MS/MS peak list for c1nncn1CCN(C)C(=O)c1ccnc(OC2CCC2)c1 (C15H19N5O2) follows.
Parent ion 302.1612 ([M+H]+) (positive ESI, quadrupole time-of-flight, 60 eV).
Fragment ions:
strong (>30%): 94.029 [C5H4NO+] 122.024 [C6H4NO2+] 66.034 [C4H4N+]
medium (5-30%): 179.082 [C9H11N2O2+] 67.019 [C4H3O+]
Ion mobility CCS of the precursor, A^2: 171.7
